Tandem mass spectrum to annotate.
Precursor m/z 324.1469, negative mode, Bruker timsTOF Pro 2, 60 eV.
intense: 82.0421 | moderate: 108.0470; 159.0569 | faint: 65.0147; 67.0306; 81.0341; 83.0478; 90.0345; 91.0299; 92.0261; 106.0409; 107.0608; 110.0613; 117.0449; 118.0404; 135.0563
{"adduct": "[M-H]-", "neutral_mass": "325.1539", "precursor_ion": "C17H18N5O2-", "fragments": "159.0569 C9H7N2O-, 92.0261 C4H2N3-, 82.0421 C3H4N3-", "formula": "C17H19N5O2", "rdbe": "11", "groups": "urea, pyridine, furan, pyrazole", "name": "3-{1-[(5-methylfuran-2-yl)methyl]-1H-pyrazol-5-yl}-1-[1-(pyridin-3-yl)ethyl]urea", "smiles": "Cc1ccc(Cn2nccc2NC(=O)NC(C)c2cccnc2)o1"}
